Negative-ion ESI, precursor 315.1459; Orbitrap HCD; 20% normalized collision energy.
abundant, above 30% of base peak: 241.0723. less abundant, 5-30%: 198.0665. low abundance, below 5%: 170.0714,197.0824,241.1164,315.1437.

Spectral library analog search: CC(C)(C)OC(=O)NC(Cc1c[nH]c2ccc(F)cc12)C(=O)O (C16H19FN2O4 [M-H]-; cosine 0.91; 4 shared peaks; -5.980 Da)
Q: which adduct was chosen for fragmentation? [M-H]-
Candidate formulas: C16H20N4O3 (-1.2 ppm), C9H17FN10O2 (+3.7 ppm), C13H26F2O4S (+3.8 ppm); 20 CHNOPSFCl formulas within 5 ppm
Based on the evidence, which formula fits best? C16H20N4O3
Which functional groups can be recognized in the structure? lactam; aniline nitrogen; nitrile; carbamate; benzene ring
Which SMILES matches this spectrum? CC1Nc2cc(C#N)ccc2NC(=O)C1NC(=O)OC(C)(C)C
